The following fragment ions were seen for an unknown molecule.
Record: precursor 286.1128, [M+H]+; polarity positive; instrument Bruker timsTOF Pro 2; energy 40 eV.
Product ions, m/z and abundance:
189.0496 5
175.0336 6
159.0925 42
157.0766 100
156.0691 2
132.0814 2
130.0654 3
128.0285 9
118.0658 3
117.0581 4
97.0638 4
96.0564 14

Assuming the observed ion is [M+H]+, M is 286.1128 - 1.0073 = 285.1055 Da.
26 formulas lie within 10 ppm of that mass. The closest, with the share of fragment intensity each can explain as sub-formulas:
C11H16FN5OS -1.5 ppm, 100%
C8H14F3N5O3 +2.3 ppm, 97%
C14H15N5S +2.5 ppm, 100%
C12H17FN3O2P +4.5 ppm, 100%
C8H17F2N5O2S -5.5 ppm, 97%
Fragment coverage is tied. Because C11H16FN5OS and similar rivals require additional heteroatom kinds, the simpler C14H15N5S is chosen (+2.5 ppm; RDBE 10).
Annotated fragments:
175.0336 C9H7N2S+, loss of C5H9N3
159.0925 C10H11N2+, loss of C4H5N3S
157.0766 C10H9N2+, loss of C4H7N3S
128.0285 C4H6N3S+, loss of C10H10N2
96.0564 C4H6N3+, loss of C10H10N2S
Q: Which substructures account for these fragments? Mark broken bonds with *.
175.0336 *Sc1nccn1-c1ccccc1*
159.0925 *c1nccn1-c1ccccc1C
157.0766 *c1nccn1-c1ccccc1C
128.0285 *SCc1ncnn1C
So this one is 1-methyl-5-({[1-(2-methylphenyl)-1H-imidazol-2-yl]sulfanyl}methyl)-1H-1,2,4-triazole, C14H15N5S, with SMILES c1cnc(SCc2ncnn2C)n1-c1ccccc1C.
